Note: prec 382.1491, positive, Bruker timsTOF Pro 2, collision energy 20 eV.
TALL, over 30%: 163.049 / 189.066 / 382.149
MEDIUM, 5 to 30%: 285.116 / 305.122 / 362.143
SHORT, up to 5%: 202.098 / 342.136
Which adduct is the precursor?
[M+H]+
Top-ranked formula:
C17H18F3N5O2
Please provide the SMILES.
CCn1c(=O)[nH]c2cc(C(=O)N(C)Cc3cn(C)nc3C(F)(F)F)ccc21
